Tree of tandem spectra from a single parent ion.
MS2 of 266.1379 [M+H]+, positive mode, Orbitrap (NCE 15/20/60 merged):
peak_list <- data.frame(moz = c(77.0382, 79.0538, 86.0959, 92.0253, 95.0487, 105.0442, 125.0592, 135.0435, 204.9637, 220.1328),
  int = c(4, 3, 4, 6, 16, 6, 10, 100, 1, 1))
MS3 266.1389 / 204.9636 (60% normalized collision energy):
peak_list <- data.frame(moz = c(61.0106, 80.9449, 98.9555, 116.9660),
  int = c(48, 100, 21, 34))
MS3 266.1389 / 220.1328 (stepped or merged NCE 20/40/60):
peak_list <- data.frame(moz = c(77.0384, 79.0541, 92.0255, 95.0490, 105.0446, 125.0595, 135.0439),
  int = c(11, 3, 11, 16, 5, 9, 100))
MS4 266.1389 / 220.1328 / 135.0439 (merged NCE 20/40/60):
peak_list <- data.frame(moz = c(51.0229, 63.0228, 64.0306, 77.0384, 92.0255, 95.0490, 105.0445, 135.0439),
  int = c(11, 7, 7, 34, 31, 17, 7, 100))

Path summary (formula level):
C14H20NO4+, minus CH2O2 gives C13H18NO2+, minus C5H11N gives C8H7O2+
Formula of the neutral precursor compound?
C14H19NO4
Putative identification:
(2R)-2-[(4-methoxyphenyl)formamido]-4-methylpentanoic acid
Write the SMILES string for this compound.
COc1ccc(C(=O)NC(CC(C)C)C(=O)O)cc1
